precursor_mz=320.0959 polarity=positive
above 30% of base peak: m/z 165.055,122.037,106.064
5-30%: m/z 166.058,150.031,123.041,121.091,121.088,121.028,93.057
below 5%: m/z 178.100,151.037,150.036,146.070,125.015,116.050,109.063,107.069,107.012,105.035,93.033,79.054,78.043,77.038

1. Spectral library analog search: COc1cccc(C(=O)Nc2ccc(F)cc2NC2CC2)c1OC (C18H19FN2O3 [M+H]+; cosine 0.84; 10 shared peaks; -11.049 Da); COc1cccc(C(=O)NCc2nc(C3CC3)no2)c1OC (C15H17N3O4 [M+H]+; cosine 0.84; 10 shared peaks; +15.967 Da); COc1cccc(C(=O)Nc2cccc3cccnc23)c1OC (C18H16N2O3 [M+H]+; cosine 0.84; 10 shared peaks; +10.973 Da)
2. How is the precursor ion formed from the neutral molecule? [M+H]+
3. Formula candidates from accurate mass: C9H14F5N5S (-1.2 ppm), C16H17NO4S (+2.5 ppm), C19H14ClN3 (+3.1 ppm), C20H9N5 (+8.9 ppm), C12H21Cl2F2NO2 (-9.8 ppm); 58 CHNOPSFCl formulas within 10 ppm
4. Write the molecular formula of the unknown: C16H17NO4S
5. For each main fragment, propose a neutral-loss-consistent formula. 122.037 C7H6O2+, 121.088 C8H11N+, 121.028 C7H5O2+, 106.064 C7H8N+, 93.057 C6H7N+
6. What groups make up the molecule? carboxylic acid, aniline nitrogen, sulfonamide, benzene ring
7. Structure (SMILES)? CCN(c1ccccc1)S(=O)(=O)c1cc(C(=O)O)ccc1C
8. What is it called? 3-[ethyl(phenyl)sulfamoyl]-4-methylbenzoic acid
9. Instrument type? Bruker timsTOF Pro 2
10. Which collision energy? 40 eV
11. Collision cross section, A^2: 172.7
